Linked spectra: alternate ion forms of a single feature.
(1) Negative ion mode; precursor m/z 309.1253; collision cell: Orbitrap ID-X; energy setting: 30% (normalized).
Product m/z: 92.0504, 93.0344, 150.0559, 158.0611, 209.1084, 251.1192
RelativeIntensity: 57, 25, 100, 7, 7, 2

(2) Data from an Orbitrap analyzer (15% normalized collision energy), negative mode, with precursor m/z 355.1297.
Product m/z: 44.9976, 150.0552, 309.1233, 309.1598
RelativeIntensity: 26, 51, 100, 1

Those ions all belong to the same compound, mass 310.1326 from 309.1253 as [M-H]-, 310.1315 from 355.1297 as [M+HCOO]-.
{"formula": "C18H18N2O3", "fragments": "from the [M+HCOO]- precursor, 309.1233 C18H17N2O3-", "smiles": "O=C(COc1ccccc1)NC1CC(=O)N(c2ccccc2)C1", "name": "N-(5-oxo-1-phenylpyrrolidin-3-yl)-2-phenoxyacetamide"}
